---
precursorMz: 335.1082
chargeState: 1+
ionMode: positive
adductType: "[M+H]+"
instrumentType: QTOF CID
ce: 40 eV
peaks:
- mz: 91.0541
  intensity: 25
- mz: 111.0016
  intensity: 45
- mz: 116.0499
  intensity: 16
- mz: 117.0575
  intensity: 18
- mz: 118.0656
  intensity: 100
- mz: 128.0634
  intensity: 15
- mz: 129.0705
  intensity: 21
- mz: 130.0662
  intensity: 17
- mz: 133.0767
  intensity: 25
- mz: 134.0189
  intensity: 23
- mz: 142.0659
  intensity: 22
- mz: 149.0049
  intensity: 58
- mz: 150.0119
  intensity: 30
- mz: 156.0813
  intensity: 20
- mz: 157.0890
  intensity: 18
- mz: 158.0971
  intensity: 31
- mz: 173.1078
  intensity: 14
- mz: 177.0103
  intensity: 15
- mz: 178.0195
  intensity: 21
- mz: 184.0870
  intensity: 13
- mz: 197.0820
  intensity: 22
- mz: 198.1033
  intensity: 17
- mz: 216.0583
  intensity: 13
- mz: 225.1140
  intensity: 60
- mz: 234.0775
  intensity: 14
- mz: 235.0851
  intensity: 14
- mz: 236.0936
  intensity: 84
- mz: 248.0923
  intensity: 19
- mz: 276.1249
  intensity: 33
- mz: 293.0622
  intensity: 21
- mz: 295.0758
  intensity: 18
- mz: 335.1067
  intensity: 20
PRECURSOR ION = C17H15N6S+
FORMULA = C17H14N6S
RDBE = 14
SMILES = C=CCn1c(Sc2cc(C#N)ncn2)nnc1-c1ccc(C)cc1
